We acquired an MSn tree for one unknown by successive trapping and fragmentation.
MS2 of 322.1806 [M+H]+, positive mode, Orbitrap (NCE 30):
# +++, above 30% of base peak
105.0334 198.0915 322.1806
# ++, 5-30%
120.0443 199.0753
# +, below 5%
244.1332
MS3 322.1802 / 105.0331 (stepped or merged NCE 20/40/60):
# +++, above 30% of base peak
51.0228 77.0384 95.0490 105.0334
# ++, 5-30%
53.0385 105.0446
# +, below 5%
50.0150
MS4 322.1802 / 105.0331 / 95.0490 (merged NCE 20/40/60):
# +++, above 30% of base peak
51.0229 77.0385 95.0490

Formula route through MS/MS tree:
C21H24NO2+, minus C14H19NO gives C7H5O+
Neutral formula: C21H23NO2
Inferred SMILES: C(=O)(CCC1CCCC1)Nc1ccc(C(=O)c2ccccc2)cc1
